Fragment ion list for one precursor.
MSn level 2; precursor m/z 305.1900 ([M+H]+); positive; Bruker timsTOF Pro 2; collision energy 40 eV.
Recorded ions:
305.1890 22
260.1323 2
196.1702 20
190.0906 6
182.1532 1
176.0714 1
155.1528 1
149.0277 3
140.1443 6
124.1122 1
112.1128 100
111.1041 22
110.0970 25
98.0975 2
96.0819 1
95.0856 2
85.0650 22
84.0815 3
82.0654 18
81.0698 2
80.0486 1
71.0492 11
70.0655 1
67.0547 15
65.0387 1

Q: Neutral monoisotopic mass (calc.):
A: 304.1821
Q: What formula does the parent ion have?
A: C14H29N2O3S+
Q: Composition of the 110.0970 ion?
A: C7H12N+
Q: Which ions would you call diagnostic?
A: 84.0815 = tetrahydropyridinium (piperidine type)
Q: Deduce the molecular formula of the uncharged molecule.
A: C14H28N2O3S
Q: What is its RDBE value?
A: 2
Q: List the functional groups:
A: tertiary amine; sulfonamide; piperidine
Q: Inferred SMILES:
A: C1CCC(CS(=O)(=O)N2CCC(CCN(C)C)CC2)O1
Q: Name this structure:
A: dimethyl(2-{1-[(oxolan-2-yl)methanesulfonyl]piperidin-4-yl}ethyl)amine
